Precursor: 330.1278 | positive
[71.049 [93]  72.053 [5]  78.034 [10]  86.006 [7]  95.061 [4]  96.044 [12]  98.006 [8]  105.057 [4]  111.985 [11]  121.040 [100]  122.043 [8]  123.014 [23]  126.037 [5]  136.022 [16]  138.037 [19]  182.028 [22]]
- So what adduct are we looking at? [M+H]+
- Which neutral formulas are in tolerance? C17H19N3O2S (+2.2 ppm), C16H21ClFNO3 (+3.4 ppm), C14H17F2N3O4 (+5.5 ppm), C15H18F3N3S (+9.6 ppm); 54 CHNOPSFCl formulas within 10 ppm
- State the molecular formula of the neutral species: C17H19N3O2S
- Unsaturation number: 10
- Functional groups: amide, pyridine, thiazole
- What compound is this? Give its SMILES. O=C(c1csc(C2CCCO2)n1)N(CC1CC1)c1cccnc1
- MS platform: Bruker timsTOF Pro 2
- Which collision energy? 60 eV
- CCS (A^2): 178.2
